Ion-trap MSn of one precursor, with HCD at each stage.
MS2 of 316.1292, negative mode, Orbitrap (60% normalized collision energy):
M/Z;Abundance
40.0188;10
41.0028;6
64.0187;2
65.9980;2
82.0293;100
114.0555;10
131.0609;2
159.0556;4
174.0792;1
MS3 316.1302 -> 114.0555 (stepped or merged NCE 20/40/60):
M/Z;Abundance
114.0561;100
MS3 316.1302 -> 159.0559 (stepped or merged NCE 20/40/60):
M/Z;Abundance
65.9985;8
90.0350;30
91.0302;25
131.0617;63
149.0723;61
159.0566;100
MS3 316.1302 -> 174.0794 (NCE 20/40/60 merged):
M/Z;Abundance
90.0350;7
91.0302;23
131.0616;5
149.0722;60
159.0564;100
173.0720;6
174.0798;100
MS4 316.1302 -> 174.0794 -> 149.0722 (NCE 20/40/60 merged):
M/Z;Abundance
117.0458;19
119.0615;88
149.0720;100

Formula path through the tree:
C16H18N3O4- -(C11H10N2O2)-> C5H8NO2-
C16H18N3O4- -(C7H11NO3)-> C9H7N2O-
C16H18N3O4- -(C6H8NO3)-> C10H10N2O- -(C2H)-> C8H9N2O-
{"adduct": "[M-H]-", "formula": "C16H19N3O4", "smiles": "Cc1cc(C(=O)N2CCCC2C(=O)O)c(C)n1-c1cc(C)on1"}
